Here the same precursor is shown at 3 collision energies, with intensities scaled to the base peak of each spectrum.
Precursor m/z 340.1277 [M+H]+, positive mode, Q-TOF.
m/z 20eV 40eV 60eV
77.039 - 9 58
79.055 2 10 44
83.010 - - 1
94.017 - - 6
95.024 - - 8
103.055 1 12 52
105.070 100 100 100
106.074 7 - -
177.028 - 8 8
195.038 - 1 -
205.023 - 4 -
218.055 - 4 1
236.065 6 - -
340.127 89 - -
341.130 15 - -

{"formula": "C16H16F3N3O2", "smiles": "C(CN(C)C(=O)c1ccc(OCC(F)(F)F)nn1)c1ccccc1"}
